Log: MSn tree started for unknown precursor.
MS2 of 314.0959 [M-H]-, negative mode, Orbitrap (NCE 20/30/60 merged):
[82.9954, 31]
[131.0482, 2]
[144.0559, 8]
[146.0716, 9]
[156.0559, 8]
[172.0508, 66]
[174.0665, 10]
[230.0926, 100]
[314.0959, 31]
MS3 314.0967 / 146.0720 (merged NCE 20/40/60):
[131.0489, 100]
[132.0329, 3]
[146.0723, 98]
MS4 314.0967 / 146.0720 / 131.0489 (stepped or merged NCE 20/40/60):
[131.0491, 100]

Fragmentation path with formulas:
C16H16N3O2S-, minus C8H8O2S gives C8H8N3-, minus CH3 gives C7H5N3-
formula: C16H17N3O2S
smiles: O=C(Cn1c(NCCCO)nc2ccccc21)c1cccs1
name: 2-{2-[(3-hydroxypropyl)amino]-1H-benzimidazol-1-yl}-1-(2-thienyl)ethanone
